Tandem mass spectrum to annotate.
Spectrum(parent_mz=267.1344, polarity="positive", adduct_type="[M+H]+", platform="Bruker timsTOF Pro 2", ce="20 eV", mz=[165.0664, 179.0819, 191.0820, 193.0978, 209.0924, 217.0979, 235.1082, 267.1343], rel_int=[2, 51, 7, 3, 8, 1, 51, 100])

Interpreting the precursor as [M+H]+ gives M = 267.1344 - 1.0073, i.e. 266.1271 Da.
The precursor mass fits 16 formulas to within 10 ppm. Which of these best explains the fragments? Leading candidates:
C13H18N2O4 +1.8 ppm, 99%
C11H20F2N2OS +2.6 ppm, 48%
C7H19N6O3P +5.6 ppm, 58%
The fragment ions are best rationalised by C13H18N2O4 (delta +1.8 ppm, RDBE 6).
Observed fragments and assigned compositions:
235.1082 C12H15N2O3+, loss of methanol (CH4O)
209.0924 C10H13N2O3+, loss of C3H6O
191.0820 C10H11N2O2+, loss of C3H8O2
179.0819 C9H11N2O2+, loss of C4H8O2
Structural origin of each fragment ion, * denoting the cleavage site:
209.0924 *CN(CCO*)c1ccc(C(=O)OC)cn1
This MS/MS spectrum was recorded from COCC1CN(c2ccc(C(=O)OC)cn2)CCO1, which has the formula C13H18N2O4.
